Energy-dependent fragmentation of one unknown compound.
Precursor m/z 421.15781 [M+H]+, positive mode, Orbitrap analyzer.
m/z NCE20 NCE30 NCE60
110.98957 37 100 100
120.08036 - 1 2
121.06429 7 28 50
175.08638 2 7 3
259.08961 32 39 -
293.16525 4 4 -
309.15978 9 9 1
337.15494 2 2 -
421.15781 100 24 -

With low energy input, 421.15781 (C24H25N2O3S+) is the prominent product ion; with high energy input, 110.98957 (C5H3OS+) is.
FORMULA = C24H24N2O3S
SMILES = COc1ccc(CCC(=O)Nc2ccc3c(c2)CN(C(=O)c2cccs2)CC3)cc1
